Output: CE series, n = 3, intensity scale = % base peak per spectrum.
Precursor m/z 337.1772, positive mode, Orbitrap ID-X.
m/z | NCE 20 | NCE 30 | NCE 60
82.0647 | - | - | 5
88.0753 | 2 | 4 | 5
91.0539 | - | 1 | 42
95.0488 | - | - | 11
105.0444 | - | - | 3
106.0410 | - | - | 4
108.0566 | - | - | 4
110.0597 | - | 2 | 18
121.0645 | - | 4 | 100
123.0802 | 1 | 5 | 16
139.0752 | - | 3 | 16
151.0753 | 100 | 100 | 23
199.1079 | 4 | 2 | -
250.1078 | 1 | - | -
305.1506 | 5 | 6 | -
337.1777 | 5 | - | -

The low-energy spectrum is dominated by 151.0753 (C9H11O2+), the high-energy spectrum by 121.0645 (C8H9O+).
Question: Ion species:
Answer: [M+H]+
Question: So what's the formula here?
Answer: C17H24N2O5
Question: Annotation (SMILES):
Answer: C(=O)(NCc1cc(OC)ccc1OC)C1CC(=O)N(CCOC)C1
Question: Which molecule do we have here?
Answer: N-(2,5-DIMETHOXYBENZYL)-1-(2-METHOXYETHYL)-5-OXO-3-PYRROLIDINECARBOXAMIDE
